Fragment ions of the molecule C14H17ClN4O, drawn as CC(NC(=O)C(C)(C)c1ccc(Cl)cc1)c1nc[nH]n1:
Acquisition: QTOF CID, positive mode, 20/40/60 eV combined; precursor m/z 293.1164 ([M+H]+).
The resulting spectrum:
"m/z (Th)","I(rel)","annotation"
"89.0389","5",""
"96.0559","36","C4H6N3+"
"98.9997","2",""
"113.0157","2","C6H6Cl+"
"113.0826","8","C4H9N4+"
"125.0157","89","C7H6Cl+"
"153.0471","100","C9H10Cl+"
"198.0640","3",""
"293.1166","15","C14H18ClN4O+"
